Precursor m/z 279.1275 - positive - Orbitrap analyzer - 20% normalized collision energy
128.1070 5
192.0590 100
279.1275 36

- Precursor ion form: [M+H]+
- what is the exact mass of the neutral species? 278.1201
- MolecularFormula: C13H18N4OS
- Which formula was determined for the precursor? C13H19N4OS+
- From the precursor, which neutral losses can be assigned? C4H9NO (morpholine) to 192.0590
- Total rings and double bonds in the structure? 7
- Propose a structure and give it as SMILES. CC(CN1CCOCC1)Nc1ncnc2sccc12
